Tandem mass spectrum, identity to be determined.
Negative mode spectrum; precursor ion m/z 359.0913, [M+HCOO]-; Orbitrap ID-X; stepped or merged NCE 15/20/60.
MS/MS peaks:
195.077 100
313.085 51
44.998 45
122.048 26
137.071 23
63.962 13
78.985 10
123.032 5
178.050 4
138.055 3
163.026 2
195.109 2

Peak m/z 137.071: C7H9N2O-
What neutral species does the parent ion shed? CH2O2 (formic acid from the adduct) to 313.085
What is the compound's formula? C13H18N2O5S
Sum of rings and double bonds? 6
Detected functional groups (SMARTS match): amide; methoxy; pyridine
Tentative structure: c1(=O)cc(C)n(CC(=O)NC2CCS(=O)(=O)C2)cc1OC
